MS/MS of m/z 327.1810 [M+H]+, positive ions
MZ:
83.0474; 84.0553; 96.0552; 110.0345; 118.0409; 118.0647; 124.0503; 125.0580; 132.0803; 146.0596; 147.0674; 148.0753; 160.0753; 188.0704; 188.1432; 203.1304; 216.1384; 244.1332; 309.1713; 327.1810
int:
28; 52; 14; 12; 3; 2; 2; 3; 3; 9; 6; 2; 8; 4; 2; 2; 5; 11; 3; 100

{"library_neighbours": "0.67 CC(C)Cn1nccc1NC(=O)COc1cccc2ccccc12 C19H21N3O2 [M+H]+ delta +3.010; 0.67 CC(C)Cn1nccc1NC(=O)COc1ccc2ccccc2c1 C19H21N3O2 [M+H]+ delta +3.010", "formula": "C18H22N4O2", "precursor_ion": "C18H23N4O2+", "fragments": "96.0552 C4H6N3+, 84.0553 C3H6N3+, 83.0474 C3H5N3+", "smiles": "c12ccn(CCC(C)C)c1cccc2OCC(=O)Nc1ncc[nH]1", "name": "N-(1H-imidazol-2-yl)-2-{[1-(3-methylbutyl)-1H-indol-4-yl]oxy}acetamide", "instrument": "Orbitrap ID-X", "collision_energy": "merged NCE 15/20/30/60"}
